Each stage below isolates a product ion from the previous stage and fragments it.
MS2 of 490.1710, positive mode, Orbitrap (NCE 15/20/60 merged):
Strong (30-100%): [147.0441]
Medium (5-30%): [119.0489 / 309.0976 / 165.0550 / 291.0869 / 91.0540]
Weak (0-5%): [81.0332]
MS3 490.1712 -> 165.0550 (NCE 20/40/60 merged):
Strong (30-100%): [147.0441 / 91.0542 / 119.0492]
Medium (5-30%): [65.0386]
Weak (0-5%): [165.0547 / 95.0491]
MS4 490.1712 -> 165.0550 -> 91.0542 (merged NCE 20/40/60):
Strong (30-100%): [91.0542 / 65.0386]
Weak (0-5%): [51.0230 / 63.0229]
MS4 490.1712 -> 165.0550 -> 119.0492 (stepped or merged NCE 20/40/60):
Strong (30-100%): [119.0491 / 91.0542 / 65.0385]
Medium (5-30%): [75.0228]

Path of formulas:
C24H28NO10+ -(C15H19NO7)-> C9H9O3+ -(C2H2O3)-> C7H7+
C24H28NO10+ -(C15H19NO7)-> C9H9O3+ -(CH2O2)-> C8H7O+
ADDUCT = [M+NH4]+
FORMULA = C24H24O10
CLASS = Lipids and lipid-like molecules > Fatty Acyls > Fatty acyl glycosides
SMILES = C(=C(OC1OC(COC(=O)C=Cc2ccc(O)cc2)C(O)C(O)C1O)C(=O)O)c1ccccc1
